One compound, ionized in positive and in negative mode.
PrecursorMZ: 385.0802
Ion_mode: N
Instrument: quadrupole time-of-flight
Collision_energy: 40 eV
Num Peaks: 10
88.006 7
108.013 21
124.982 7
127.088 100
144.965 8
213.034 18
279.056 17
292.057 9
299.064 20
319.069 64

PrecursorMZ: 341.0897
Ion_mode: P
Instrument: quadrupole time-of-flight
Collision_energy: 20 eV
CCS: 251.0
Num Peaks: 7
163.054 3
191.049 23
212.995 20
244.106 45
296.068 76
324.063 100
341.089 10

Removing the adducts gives 340.0820 from 385.0802 as [M+HCOO]-, 340.0824 from 341.0897 as [M+H]+.
{"formula": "C11H15F3N4O3S", "fragments": "from the [M+H]+ precursor, 324.063 C11H13F3N3O3S+; 296.068 C10H13F3N3O2S+; 212.995 C5H4F3N2O2S+; 191.049 C6H11N2O3S+", "smiles": "CC1CN(S(=O)(=O)c2cnn(CC(F)(F)F)c2)CC1C(N)=O", "name": "(3S,4S)-4-methyl-1-{[1-(2,2,2-trifluoroethyl)-1H-pyrazol-4-yl]sulfonyl}pyrrolidine-3-carboxamide"}
